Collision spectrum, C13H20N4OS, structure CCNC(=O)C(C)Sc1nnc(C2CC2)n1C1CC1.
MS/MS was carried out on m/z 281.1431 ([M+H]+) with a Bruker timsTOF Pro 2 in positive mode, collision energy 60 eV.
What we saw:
#1 mz 72.0814 abund 92 = C4H10N+
#2 mz 82.0526 abund 22
#3 mz 83.0612 abund 21
#4 mz 99.0018 abund 19
#5 mz 108.0563 abund 30 = C5H6N3+
#6 mz 110.0716 abund 34 = C5H8N3+
#7 mz 125.0173 abund 24 = C5H5N2S+
#8 mz 126.0122 abund 21
#9 mz 140.0283 abund 47 = C5H6N3S+
#10 mz 141.0358 abund 54
#11 mz 142.0440 abund 100 = C5H8N3S+
#12 mz 166.0440 abund 66 = C7H8N3S+
